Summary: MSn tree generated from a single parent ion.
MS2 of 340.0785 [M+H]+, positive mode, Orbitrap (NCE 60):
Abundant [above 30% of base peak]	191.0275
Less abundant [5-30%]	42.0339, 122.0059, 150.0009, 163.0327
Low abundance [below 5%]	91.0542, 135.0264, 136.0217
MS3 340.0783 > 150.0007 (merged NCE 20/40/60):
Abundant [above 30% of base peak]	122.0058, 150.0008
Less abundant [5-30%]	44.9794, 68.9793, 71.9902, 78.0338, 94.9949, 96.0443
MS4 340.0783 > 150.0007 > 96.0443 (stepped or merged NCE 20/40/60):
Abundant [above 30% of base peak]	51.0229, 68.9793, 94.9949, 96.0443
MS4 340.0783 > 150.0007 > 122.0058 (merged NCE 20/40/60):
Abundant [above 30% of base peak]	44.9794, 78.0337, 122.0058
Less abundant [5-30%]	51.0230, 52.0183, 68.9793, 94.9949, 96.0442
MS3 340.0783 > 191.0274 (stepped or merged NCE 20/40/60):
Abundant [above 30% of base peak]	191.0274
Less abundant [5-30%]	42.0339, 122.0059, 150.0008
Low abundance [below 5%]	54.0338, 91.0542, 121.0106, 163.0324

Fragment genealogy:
C14H18N3O3S2+ -(C5H11NO2S)-> C9H7N2OS+
FORMULA	C14H17N3O3S2
SMILES	Cn1cc(C(=O)N2CCC(S(C)(=O)=O)C2)c(-c2cccs2)n1
NAME	4-(3-methanesulfonylpyrrolidine-1-carbonyl)-1-methyl-3-(thiophen-2-yl)-1H-pyrazole
